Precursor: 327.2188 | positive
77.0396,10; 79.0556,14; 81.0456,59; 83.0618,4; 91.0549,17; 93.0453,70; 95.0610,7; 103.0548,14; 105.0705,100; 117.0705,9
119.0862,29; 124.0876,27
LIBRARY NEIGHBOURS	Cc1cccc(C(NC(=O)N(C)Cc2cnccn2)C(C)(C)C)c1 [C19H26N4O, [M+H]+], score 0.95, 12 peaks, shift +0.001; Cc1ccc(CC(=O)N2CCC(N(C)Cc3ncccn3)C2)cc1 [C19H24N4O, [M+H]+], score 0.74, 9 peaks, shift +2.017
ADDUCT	[M+H]+
NEUTRAL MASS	326.2107
FORMULA	C19H26N4O
FRAGMENTS	124.0876 C6H10N3+; 105.0705 C8H9+; 103.0548 C8H7+; 93.0453 C5H5N2+; 91.0549 C7H7+; 81.0456 C4H5N2+; 79.0556 C6H7+; 77.0396 C6H5+
DIAGNOSTIC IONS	91.0549 = benzyl/tropylium; 77.0396 = phenyl
GROUPS	urea, benzene ring
NAME	1-[2,2-dimethyl-1-(2-methylphenyl)propyl]-3-methyl-3-[(pyrazin-2-yl)methyl]urea
SMILES	Cc1ccccc1C(NC(=O)N(C)Cc1cnccn1)C(C)(C)C
INSTRUMENT	Bruker timsTOF Pro 2
COLLISION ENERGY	60 eV
CCS	180.2
